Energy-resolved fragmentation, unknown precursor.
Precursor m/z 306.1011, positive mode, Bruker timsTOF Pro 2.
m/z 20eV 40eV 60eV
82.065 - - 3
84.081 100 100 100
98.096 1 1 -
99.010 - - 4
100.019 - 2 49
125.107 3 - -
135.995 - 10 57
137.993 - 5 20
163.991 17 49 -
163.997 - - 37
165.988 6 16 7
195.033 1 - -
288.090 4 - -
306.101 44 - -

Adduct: [M+H]+
Fragments: 163.991 C8H3ClNO+, 135.995 C7H3ClN+, 100.019 C7H2N+, 84.081 C5H10N+
Formula: C15H16ClN3O2
Smiles: CN(C(=O)c1cc(C#N)ccc1Cl)C1CCCCNC1=O
